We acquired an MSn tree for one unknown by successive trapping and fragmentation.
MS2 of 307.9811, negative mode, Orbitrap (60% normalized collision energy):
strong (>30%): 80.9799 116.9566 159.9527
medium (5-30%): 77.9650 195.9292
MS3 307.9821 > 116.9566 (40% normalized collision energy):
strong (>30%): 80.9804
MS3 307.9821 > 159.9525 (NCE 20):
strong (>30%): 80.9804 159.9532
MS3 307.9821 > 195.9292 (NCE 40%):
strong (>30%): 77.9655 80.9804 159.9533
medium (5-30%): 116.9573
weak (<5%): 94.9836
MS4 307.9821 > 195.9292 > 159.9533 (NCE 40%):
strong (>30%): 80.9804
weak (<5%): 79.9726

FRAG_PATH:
C10H11ClNO4S2- -(C6H9NO4S)-> C4H2ClS-
C10H11ClNO4S2- -(C6H9ClO2)-> C4H2NO2S2-
C10H11ClNO4S2- -(C6H8O2)-> C4H3ClNO2S2- -(ClH)-> C4H2NO2S2-
{"adduct": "[M-H]-", "formula": "C10H12ClNO4S2", "smiles": "OC(=O)C1(NS(=O)(=O)c2ccc(Cl)s2)CCCC1", "name": "1-(5-chlorothiophene-2-sulfonamido)cyclopentane-1-carboxylic acid"}
